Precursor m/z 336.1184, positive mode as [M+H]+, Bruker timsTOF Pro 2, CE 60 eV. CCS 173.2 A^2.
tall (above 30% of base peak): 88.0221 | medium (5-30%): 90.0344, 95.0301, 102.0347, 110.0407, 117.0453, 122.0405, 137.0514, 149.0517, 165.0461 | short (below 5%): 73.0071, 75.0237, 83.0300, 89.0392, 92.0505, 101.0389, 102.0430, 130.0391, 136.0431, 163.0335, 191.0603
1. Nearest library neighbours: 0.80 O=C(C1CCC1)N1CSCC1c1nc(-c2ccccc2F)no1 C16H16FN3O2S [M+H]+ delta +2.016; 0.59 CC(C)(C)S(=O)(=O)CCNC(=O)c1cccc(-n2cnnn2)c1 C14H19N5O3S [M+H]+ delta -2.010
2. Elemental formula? C16H18FN3O2S
3. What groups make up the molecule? amide; thioether; benzene ring; aryl fluoride
4. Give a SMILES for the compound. CC(C)(C)C(=O)N1CSCC1c1nc(-c2ccccc2F)no1
5. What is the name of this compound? 1-{4-[3-(2-fluorophenyl)-1,2,4-oxadiazol-5-yl]-1,3-thiazolidin-3-yl}-2,2-dimethylpropan-1-one
